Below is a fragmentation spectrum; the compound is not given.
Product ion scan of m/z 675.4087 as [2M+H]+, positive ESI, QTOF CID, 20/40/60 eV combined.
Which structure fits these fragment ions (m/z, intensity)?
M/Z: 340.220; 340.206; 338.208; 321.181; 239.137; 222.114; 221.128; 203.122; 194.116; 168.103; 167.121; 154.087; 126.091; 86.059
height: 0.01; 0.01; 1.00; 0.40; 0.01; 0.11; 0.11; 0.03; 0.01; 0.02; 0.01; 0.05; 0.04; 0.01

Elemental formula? C17H27N3O4
Suggested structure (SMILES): NC(=O)C1CCCC(C(=O)NCC2(O)CN(C(=O)C3CCC3)C2)C1
